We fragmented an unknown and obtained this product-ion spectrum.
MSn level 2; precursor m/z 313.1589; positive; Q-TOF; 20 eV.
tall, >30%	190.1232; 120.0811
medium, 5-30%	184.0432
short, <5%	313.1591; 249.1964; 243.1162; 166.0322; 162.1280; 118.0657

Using [M+H]+, the arithmetic 313.1589 - 1.0073 gives 312.1516 Da for M.
Formula: C15H24N2O3S, +2.8 ppm, RDBE 5 (one of 34 candidates at 10 ppm).
Fragment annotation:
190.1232 C12H16NO+, loss of C3H9NO2S
184.0432 C8H10NO2S+, loss of C7H15NO
120.0811 C8H10N+, loss of C7H15NO3S
Candidate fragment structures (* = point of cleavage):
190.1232 *Cc1ccccc1CNC(=O)C(C)C
120.0811 *Cc1ccccc1CN*
Record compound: 2-methyl-N-[(2-{[(propan-2-yl)sulfamoyl]methyl}phenyl)methyl]propanamide [C15H24N2O3S] CC(C)NS(=O)(=O)Cc1ccccc1CNC(=O)C(C)C
